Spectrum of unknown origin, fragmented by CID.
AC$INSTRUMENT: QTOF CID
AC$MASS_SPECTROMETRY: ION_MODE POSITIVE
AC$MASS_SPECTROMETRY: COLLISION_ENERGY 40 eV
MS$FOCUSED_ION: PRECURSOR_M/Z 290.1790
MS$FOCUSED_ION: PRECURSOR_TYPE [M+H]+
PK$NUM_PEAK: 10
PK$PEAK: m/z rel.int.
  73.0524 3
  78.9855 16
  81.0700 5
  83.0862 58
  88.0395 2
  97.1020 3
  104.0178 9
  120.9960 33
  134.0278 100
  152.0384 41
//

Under [M+H]+, neutral M equals 290.1790 - 1.0073 = 289.1717 Da.
Formula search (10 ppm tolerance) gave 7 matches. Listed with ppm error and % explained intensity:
C12H21F2N5O +1.1 ppm, 82%
C14H25ClFN3 -1.3 ppm, 52%
C14H27NO3S +1.9 ppm, 100%
C15H20FN5 +5.0 ppm, 78%
C14H24FNO4 +9.6 ppm, 27%
C12H21F2N5O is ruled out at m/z 120.9960, a fragment that C14H27NO3S explains as C3H5O3S+.
Result: C14H27NO3S explains the most MS/MS signal at +1.9 ppm, RDBE 2.
Annotated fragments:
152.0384 C4H10NO3S+, loss of C10H18
134.0278 C4H8NO2S+, loss of C10H20O
120.9960 C3H5O3S+, loss of C11H23N
104.0178 C3H6NOS+, loss of C11H22O2
97.1020 C7H13+, loss of C7H15NO3S
83.0862 C6H11+, loss of C8H17NO3S
81.0700 C6H9+, loss of C8H19NO3S
78.9855 CH3O2S+, loss of C13H25NO
73.0524 C3H7NO+, loss of C11H21O2S
Portions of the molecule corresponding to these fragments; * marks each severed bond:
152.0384 *N(C)C(=O)CS(C)(=O)=O
120.9960 *C(=O)CS(C)(=O)=O
81.0700 *C1CCC(*)CC1
78.9855 *S(C)(=O)=O
ID: CN(C(=O)CS(C)(=O)=O)C1CCC(C(C)(C)C)CC1  FORMULA: C14H27NO3S
